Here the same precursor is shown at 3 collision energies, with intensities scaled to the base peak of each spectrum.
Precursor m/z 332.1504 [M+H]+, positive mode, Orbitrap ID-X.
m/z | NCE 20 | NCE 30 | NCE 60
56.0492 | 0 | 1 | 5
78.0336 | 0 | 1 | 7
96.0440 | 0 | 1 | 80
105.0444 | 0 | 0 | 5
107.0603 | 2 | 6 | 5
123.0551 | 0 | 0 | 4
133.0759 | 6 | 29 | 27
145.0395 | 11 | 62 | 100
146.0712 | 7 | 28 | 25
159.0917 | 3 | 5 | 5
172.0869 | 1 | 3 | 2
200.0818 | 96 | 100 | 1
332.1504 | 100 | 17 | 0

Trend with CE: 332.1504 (C19H18N5O+) dominant early, 145.0395 (C8H5N2O+) dominant late.
- For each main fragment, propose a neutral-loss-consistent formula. 200.0818 C11H10N3O+, 146.0712 C8H8N3+, 145.0395 C8H5N2O+, 133.0759 C8H9N2+
- Molecular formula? C19H17N5O
- Output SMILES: c1(N2CC(n3c(C)nc4ccccc43)C2)cc(=O)n2ccccc2n1
